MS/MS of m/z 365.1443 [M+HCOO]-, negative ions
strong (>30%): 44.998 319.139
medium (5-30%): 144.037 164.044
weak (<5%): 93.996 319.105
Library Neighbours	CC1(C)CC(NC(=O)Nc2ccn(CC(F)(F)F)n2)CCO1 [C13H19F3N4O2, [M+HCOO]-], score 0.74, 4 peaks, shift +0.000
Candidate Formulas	C13H19F3N4O2 (+0.3 ppm), C18H22ClFN2 (+1.7 ppm), C18H24O3S (+4.6 ppm), C11H24F3N2O3P (-4.9 ppm); 18 CHNOPSFCl formulas within 5 ppm
Formula	C13H19F3N4O2
Fragments	319.139 C13H18F3N4O2-, 164.044 C5H5F3N3-, 144.037 C5H4F2N3-
Rdbe	5
Smiles	N(C(=O)NC1CCOC(C)(C)C1)c1cnn(CC(F)(F)F)c1
Instrument	Orbitrap ID-X
Collision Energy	NCE 20%
